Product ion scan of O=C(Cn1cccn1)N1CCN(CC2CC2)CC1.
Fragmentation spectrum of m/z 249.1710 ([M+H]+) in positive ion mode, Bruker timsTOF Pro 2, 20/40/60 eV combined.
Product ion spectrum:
81.0448 / 208, 85.0764 / 43, 87.0917 / 131, 99.0919 / 86, 109.0400 / 61
127.0867 / 46, 135.0920 / 147, 141.1388 / 98, 152.0821 / 89, 163.0868 / 53
178.0978 / 21, 195.1243 / 350, 206.1293 / 34, 207.1250 / 41, 249.1713 / 999
Ion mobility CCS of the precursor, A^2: 152.7
